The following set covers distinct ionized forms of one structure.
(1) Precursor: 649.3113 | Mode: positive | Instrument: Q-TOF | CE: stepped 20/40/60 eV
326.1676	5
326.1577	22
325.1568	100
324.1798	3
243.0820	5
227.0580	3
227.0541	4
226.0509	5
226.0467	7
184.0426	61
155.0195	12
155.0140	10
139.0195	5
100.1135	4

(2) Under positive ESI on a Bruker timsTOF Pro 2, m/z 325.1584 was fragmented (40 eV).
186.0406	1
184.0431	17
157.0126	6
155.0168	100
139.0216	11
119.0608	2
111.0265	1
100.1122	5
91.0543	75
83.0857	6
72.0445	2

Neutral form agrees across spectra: 324.1520 from 649.3113 as [2M+H]+, 324.1511 from 325.1584 as [M+H]+.
{"formula": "C16H24N2O3S", "fragments": "from the [2M+H]+ precursor, 325.1568 C16H25N2O3S+; 184.0426 C8H10NO2S+; 100.1135 C6H14N+", "smiles": "c1cc(C)ccc1S(=O)(=O)NCCC(=O)NC1CCCCC1"}
